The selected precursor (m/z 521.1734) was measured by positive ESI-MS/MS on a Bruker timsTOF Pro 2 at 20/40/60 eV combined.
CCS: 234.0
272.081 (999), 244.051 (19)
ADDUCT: [2M+Na]+
FORMULA: C12H12FN3O2
FRAGMENTS: 272.081 C12H12FN3NaO2+
